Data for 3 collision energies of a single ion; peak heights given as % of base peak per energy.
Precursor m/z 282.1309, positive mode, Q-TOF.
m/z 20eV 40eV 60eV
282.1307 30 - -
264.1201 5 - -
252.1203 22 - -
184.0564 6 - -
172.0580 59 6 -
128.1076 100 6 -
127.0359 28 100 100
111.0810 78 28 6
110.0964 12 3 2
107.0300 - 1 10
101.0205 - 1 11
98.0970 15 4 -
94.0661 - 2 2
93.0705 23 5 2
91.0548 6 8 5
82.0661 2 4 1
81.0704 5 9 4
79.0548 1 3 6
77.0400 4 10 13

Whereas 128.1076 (C7H14NO+) is the most intense fragment under gentle conditions, 127.0359 (C7H5F2+) prevails under harsh ones.
What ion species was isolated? [M+H]+. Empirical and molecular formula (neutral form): C15H17F2NO2. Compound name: 2-(2,3-difluorophenyl)-N-{6-oxaspiro[2.5]octan-1-yl}acetamide. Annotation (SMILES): c1ccc(F)c(F)c1CC(=O)NC1CC12CCOCC2.
